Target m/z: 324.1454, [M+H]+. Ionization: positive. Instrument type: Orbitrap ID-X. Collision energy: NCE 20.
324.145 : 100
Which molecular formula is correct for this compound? C17H17N5O2.
